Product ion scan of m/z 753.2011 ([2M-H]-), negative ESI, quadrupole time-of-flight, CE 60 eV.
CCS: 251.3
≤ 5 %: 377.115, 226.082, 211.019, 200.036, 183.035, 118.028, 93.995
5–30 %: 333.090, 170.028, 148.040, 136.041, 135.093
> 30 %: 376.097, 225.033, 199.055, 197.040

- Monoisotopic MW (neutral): 377.1045
- What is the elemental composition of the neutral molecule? C17H19N3O5S
- Fragment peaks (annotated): 376.097 C17H18N3O5S-; 225.033 C9H9N2O3S-; 170.028 C7H8NO2S-; 148.040 C8H6NO2-; 136.041 C7H6NO2-; 135.093 C8H11N2-; 93.995 CH4NO2S-
- Which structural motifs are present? sulfonamide, urea, benzene ring
- 2D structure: CNS(=O)(=O)c1cccc(CNC(=O)NCc2ccc3c(c2)OCO3)c1
- Identity: 3-[(1,3-dioxaindan-5-yl)methyl]-1-{[3-(methylsulfamoyl)phenyl]methyl}urea
